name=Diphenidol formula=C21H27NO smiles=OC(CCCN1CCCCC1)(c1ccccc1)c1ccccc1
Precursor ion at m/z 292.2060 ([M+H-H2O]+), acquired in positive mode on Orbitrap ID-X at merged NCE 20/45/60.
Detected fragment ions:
# peak_mz	Relative intensity	assignment
65.0385	5	C5H5+
91.0540	100	C7H7+
98.0963	6	C6H12N+
124.1120	5	C8H14N+
128.0621	24	C10H8+
129.0698	95	C10H9+
207.1167	4	C16H15+
292.2068	62	C21H26N+
